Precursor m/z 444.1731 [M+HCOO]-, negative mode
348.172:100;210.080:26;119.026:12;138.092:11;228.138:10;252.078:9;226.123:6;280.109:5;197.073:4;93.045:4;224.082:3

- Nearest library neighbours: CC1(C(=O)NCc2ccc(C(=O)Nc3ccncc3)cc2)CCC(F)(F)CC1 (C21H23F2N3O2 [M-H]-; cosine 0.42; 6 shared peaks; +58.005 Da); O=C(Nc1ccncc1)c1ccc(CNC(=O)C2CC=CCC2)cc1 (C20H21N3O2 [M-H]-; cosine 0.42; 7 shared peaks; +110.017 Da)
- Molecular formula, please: C22H23F2N3O2
- Assign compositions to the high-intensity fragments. 348.172 C21H22N3O2-; 252.078 C14H10N3O2-; 228.138 C15H18NO-; 210.080 C13H10N2O-; 138.092 C8H12NO-
- Precursor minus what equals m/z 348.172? C2H2F2O2
- Which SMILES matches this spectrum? C(=O)(Nc1ccncc1)c1ccc(CNC(=O)C2CCCC3(C2)CC3(F)F)cc1
- Instrument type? Bruker timsTOF Pro 2
- Energy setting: 60 eV
- Collision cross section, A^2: 207.0
